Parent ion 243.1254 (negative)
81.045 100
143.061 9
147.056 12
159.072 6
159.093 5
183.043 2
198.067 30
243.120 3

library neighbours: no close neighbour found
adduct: [M-H]-
formula: C13H16N4O
fragments: 198.067 C11H8N3O-, 147.056 C8H7N2O-, 143.061 C9H7N2-, 81.045 C4H5N2-
neutral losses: C2H7N (dimethylamine or ethylamine) to 198.067
smiles: Cc1cc(C(=O)Nc2ccccc2N(C)C)[nH]n1
instrument: Bruker timsTOF Pro 2
collision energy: 40 eV
ccs: 161.8
